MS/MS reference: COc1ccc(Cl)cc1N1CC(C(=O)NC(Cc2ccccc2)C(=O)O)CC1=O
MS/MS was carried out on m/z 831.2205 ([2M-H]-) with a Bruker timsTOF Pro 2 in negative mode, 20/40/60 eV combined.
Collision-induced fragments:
98.0244 (4), 202.0879 (18), 214.0874 (7), 415.1069 (100)
CCS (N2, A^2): 272.2
